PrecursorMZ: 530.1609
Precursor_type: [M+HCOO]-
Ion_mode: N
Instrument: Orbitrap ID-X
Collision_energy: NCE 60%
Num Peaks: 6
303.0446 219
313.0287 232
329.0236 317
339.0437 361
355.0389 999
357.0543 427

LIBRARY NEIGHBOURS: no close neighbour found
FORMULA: C24H25ClFN5O3
FRAGMENTS: 303.0446 C17H8ClN4-
CLASS: Benzodiazines
GROUPS: amide; tertiary amine; aniline nitrogen; benzene ring; morpholine; pyrimidine; aryl fluoride
SMILES: C=CC(=O)Nc1cc2c(Nc3ccc(F)c(Cl)c3)ncnc2cc1OCCCN1CCOCC1
NAME: Canertinib
